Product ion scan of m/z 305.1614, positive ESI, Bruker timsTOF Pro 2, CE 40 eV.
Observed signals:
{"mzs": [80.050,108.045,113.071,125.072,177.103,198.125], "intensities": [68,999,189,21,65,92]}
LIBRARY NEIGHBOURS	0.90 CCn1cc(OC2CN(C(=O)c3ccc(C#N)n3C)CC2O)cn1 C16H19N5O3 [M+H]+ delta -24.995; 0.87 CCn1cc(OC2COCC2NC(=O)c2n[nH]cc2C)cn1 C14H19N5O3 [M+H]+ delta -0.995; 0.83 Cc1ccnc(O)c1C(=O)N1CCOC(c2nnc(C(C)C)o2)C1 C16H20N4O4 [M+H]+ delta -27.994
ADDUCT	[M+H]+
FORMULA	C15H20N4O3
FRAGMENTS	198.125 C9H16N3O2+; 113.071 C5H9N2O+; 108.045 C6H6NO+
RDBE	8
SMILES	CCn1cc(OC2COCC2NC(=O)c2[nH]ccc2C)cn1
